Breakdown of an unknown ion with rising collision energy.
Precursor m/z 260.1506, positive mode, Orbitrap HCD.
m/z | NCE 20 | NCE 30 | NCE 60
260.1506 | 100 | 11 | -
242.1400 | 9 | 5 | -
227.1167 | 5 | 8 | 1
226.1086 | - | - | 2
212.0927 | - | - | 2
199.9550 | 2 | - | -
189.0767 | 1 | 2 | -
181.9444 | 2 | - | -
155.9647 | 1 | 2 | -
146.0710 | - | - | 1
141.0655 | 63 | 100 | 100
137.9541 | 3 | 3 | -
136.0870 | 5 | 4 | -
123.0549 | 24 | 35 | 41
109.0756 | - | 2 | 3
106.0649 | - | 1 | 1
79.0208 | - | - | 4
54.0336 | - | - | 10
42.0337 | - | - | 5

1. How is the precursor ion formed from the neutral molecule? [M+H]+
2. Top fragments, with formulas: 123.0549 C6H7N2O+
3. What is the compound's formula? C13H17N5O
4. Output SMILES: Cc1cc(C(=O)Nc2cccnc2N(C)C)nn1C
